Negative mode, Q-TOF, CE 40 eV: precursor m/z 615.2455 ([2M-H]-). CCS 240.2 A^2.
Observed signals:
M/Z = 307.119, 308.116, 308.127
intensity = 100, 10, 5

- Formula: C17H16N4O2
- Parent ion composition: C34H31N8O4-
- Fragment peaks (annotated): 307.119 C17H15N4O2-
- Number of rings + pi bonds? 12
